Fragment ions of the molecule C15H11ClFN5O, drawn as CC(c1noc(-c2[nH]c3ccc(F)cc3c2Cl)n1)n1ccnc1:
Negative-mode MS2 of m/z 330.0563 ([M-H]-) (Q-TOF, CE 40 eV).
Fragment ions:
ion 67.0289: 2
ion 92.0248: 2
ion 125.0153: 2
ion 159.0368: 7
ion 166.9941: 100
ion 183.0350: 4
ion 192.9975: 54
ion 200.0272: 6
ion 207.0015: 4
ion 208.9921: 68
ion 226.0412: 3
ion 234.9947: 20
ion 251.0735: 6
ion 254.0612: 4
ion 262.0177: 3
ion 330.0559: 4
Collision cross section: 186.2
